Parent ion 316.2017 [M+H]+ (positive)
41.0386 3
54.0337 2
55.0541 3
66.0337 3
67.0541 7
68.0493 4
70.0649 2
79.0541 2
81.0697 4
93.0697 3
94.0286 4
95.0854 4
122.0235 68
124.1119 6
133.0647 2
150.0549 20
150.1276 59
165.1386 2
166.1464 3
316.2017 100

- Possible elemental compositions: C18H25N3O2 (-0.8 ppm), C15H29ClF3N (+1.1 ppm), C10H27ClFN7O (-1.7 ppm), C13H25F4N3O (+3.3 ppm), C11H22FN9O (+4.1 ppm); 11 CHNOPSFCl formulas within 5 ppm
- Neutral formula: C18H25N3O2
- Identify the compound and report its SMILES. CCOc1ccc(C(=O)N2CC(N3CC4CCCC4C3)C2)cn1
- Which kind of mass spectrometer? Orbitrap ID-X, MSn scans merged into one pseudo-MS2
- Which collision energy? NCE 15/20/30/40/60 merged
